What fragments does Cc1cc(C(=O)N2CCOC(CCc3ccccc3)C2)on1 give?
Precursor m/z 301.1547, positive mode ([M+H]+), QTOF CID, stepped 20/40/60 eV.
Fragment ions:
large [over 30%]: m/z 301.156, 131.086, 91.055
medium [5 to 30%]: m/z 183.078, 171.078, 154.052, 153.067, 129.071, 116.063, 115.055, 110.024, 82.030
